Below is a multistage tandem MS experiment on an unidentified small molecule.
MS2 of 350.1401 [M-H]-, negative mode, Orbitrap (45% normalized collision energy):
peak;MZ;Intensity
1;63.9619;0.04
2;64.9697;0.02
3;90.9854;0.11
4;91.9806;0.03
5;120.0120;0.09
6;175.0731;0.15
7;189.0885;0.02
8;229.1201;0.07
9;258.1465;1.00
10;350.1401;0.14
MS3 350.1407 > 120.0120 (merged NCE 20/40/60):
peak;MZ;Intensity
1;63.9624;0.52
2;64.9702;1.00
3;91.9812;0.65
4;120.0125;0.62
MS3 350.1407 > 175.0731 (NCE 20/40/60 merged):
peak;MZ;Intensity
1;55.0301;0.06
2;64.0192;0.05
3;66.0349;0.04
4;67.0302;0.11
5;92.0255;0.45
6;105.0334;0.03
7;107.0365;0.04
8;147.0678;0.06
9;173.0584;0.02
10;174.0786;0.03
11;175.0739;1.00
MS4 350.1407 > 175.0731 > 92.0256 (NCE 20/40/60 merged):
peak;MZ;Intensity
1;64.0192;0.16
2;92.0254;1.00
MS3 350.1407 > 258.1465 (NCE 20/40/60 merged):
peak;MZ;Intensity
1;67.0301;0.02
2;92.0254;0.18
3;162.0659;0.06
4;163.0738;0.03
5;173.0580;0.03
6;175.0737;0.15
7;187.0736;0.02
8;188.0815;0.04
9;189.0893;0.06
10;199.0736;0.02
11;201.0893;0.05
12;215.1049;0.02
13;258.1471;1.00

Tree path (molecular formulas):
C14H20N7O2S- -(C11H14N6)-> C3H6NO2S-
C14H20N7O2S- -(C7H13NO2S)-> C7H7N6- -(C3H5N3)-> C4H2N3-
C14H20N7O2S- -(C2H4O2S)-> C12H16N7-
1. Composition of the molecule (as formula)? C14H21N7O2S
2. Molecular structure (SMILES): Cn1c(-c2ccn[nH]2)nnc1N1CCC(N2CCCS2(=O)=O)CC1
